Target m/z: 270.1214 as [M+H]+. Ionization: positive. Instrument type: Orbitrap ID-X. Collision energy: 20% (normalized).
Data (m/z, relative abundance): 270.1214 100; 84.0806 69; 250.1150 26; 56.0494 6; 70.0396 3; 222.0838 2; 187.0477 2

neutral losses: FH (hydrogen fluoride) to 250.1150
formula: C13H14F3N3
smiles: FC(F)(F)c1nc2ccccc2n1C1CCNCC1
